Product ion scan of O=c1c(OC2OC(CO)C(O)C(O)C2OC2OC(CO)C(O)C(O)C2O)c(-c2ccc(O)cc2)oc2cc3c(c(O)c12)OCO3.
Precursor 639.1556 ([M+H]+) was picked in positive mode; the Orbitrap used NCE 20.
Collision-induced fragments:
MZ: 315.050,233.133,251.143,311.165,145.049
rel. int.: 100.0,8.7,5.2,3.8,3.5
annotation: C16H11O7+,-,-,-,C6H9O4+
